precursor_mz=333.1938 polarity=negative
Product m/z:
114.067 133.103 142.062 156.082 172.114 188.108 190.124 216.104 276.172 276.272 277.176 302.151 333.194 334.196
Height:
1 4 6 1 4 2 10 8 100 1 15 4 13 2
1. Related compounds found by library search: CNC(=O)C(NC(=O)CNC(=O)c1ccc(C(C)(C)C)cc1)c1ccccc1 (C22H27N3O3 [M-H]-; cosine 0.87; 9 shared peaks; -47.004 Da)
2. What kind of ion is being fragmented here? [M-H]-
3. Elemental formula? C17H26N4O3
4. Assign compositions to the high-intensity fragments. 302.151 C16H20N3O3-, 276.172 C15H22N3O2-, 216.104 C13H14NO2-, 190.124 C12H16NO-, 172.114 C12H14N-, 142.062 C5H8N3O2-, 133.103 C10H13-
5. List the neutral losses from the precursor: CH5N (methylamine) to 302.151
6. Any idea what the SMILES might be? CNC(=O)NCCNC(=O)CNC(=O)c1ccc(C(C)(C)C)cc1
7. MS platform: Bruker timsTOF Pro 2
8. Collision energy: stepped 20/40/60 eV
9. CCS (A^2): 185.8
